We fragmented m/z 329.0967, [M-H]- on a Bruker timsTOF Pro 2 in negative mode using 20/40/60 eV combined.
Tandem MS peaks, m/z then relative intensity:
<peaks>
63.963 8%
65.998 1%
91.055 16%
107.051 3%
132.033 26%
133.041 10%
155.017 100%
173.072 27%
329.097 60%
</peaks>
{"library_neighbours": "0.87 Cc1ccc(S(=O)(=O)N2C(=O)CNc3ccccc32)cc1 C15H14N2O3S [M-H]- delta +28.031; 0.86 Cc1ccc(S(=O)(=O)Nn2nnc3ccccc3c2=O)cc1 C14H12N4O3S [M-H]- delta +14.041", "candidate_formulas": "C17H18N2O3S (+0.5 ppm), C12H25Cl2N2O2P (+2.7 ppm), C18H19O4P (+5.7 ppm); 74 CHNOPSFCl formulas within 10 ppm", "formula": "C17H18N2O3S", "precursor_ion": "C17H17N2O3S-", "fragments": "173.072 C10H9N2O-, 155.017 C7H7O2S-, 132.033 C7H4N2O-", "smiles": "Cc1ccc(S(=O)(=O)CCCn2ccc(C)c(C#N)c2=O)cc1"}
